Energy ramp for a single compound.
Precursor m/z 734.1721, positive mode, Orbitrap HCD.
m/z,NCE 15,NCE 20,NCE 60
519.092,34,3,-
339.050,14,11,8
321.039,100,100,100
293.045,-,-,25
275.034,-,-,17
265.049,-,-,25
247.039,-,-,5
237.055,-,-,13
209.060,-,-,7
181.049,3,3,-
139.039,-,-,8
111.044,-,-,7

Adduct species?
[M+NH4]+
Exercise: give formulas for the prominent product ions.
519.092 C27H19O11+; 339.050 C18H11O7+; 321.039 C18H9O6+; 293.045 C17H9O5+; 275.034 C17H7O4+; 265.049 C16H9O4+; 237.055 C15H9O3+
Which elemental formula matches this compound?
C36H28O16
Which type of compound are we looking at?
Phenylpropanoids and polyketides / 2-arylbenzofuran flavonoids
Compound:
Schizotenuin A
Molecular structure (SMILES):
c1cc(-c2oc3c(O)cc(C=CC(=O)OC(Cc4ccc(O)c(O)c4)C(=O)O)cc3c2C(=O)OC(Cc2ccc(O)c(O)c2)C(=O)O)cc(O)c1O
Reported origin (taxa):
Lycopus lucidus, Lycopus asper
